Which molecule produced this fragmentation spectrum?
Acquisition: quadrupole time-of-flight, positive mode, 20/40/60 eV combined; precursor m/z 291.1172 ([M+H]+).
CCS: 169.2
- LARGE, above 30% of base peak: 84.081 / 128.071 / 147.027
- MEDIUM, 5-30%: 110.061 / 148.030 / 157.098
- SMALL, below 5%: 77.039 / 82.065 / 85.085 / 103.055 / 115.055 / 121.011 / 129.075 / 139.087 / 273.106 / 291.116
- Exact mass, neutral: 290.1089
- What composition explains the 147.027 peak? C9H7S+
- Which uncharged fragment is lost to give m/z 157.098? C8H6S
- State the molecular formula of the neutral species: C15H18N2O2S
- rdbe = 8
- Structural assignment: CC1(O)CCN(C(=O)NCc2cc3ccccc3s2)C1
